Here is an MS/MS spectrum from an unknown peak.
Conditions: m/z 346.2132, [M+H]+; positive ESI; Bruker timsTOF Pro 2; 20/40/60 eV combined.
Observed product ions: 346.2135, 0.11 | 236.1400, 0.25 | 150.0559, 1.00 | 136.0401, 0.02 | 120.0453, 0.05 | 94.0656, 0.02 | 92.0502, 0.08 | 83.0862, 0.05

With [M+H]+ as the ion type, we get M = 346.2132 - 1.0073 = 345.2059.
Got 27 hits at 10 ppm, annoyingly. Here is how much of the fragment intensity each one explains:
C12H27N9OS 0.0 ppm, 100%
C19H27N3O3 +2.0 ppm, 100%
C14H28ClN7O +4.5 ppm, 97%
C13H28N7O2P +5.0 ppm, 100%
C12H24FN9O2 +6.4 ppm, 100%
Tied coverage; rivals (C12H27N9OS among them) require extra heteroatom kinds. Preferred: C19H27N3O3, +2.0 ppm, RDBE 8.
Explained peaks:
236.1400 C12H18N3O2+, loss of C7H10O
150.0559 C8H8NO2+, loss of C11H20N2O
120.0453 C7H6NO+, loss of C12H22N2O2
92.0502 C6H6N+, loss of C13H22N2O3
83.0862 C6H11+, loss of C13H17N3O3
Conclusion: 1-cyclohexanecarbonyl-4-(2-methoxy-6-methylpyridine-3-carbonyl)piperazine, C19H27N3O3, COc1nc(C)ccc1C(=O)N1CCN(C(=O)C2CCCCC2)CC1.
